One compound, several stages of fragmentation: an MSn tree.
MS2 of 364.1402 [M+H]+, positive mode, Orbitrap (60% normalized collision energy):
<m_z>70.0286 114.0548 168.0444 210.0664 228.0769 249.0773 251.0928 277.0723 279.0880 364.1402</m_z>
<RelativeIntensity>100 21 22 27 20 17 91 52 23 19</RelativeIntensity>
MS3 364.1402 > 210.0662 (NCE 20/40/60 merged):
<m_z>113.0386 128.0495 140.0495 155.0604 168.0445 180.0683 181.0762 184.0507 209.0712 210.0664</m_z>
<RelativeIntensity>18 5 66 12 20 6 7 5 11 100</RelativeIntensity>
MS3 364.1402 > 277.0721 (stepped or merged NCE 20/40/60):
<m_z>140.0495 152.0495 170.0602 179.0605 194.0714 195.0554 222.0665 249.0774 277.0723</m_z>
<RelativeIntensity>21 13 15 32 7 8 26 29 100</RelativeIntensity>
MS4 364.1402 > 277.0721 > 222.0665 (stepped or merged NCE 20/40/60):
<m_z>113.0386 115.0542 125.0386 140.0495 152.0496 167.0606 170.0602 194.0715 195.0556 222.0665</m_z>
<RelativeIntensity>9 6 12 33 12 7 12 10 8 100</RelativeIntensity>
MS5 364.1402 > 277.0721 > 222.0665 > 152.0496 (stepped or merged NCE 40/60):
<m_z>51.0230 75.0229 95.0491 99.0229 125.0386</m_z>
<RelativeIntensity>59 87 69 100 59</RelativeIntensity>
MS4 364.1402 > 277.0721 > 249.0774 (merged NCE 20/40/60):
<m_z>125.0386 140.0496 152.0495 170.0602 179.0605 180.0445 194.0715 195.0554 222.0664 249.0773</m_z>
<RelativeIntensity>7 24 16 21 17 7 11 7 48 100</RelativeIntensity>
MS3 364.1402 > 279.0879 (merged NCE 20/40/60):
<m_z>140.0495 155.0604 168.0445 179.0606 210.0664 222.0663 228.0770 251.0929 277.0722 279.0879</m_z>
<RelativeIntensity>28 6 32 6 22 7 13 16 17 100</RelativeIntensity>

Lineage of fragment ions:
C19H18N5O3+ -(C7H10N2O2)-> C12H8N3O+
C19H18N5O3+ -(C4H9NO)-> C15H9N4O2+ -(C2HNO)-> C13H8N3O+
C19H18N5O3+ -(C4H9NO)-> C15H9N4O2+ -(CO)-> C14H9N4O+
C19H18N5O3+ -(C4H7NO)-> C15H11N4O2+
{"formula": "C19H17N5O3", "smiles": "Nc1nc2cc(-c3ccc4ncc(C(=O)N5CCOCC5)n4c3)ccc2o1", "name": "Serabelisib"}
